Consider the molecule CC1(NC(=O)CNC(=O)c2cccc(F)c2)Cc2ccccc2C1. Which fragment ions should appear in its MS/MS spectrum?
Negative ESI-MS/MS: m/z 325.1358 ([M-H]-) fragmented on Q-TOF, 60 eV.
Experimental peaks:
75.024=353 [C6H3-]|95.031=999 [C6H4F-]|99.019=151 [C3H3N2O2-]|105.071=45 [C8H9-]|114.035=145 [C8H4N-]|134.041=107 [C8H5FN-]|195.056=27 [C12H7N2O-]
